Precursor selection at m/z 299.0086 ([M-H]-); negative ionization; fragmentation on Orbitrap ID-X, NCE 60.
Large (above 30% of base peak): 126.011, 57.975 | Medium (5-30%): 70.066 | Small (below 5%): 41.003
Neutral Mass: 300.0158
Formula: C12H13ClN2OS2
Fragments: 57.975 CNS-
Smiles: O=C(CCSC1=NCCS1)Nc1ccc(Cl)cc1
